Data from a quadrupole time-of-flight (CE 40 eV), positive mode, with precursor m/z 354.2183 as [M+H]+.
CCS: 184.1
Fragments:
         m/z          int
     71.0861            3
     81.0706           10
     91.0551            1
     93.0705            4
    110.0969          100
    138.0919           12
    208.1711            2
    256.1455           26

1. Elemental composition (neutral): C21H27N3O2
2. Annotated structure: CCC(CC)C(=O)N1CC2CCCC2(c2nc(-c3ccccc3)no2)C1
